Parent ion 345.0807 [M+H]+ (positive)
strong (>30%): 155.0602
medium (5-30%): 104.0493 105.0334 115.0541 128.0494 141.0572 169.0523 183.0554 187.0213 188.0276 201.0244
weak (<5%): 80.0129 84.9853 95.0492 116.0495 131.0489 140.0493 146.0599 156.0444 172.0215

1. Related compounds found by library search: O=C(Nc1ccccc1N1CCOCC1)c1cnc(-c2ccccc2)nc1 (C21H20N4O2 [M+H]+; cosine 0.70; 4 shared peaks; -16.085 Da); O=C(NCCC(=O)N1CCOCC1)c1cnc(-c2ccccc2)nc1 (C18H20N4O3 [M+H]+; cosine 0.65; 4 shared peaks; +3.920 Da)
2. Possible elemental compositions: C19H12N4OS (+0.7 ppm), C15H15ClF2N2O3 (-1.5 ppm), C18H14ClFN2O2 (+1.9 ppm), C10H15ClF6N2O2 (+2.3 ppm); 56 CHNOPSFCl formulas within 5 ppm
3. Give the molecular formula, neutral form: C19H12N4OS
4. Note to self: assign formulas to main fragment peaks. 115.0541 C9H7+
5. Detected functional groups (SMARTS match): benzene ring; furan
6. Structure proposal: c1ccc(-c2ccc(-c3nn4c(-c5ccccc5)nnc4s3)o2)cc1
7. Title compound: 3-phenyl-6-(5-phenyl-2-furyl)[1,2,4]triazolo[3,4-b][1,3,4]thiadiazole
8. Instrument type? Orbitrap ID-X
9. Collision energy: NCE 60%
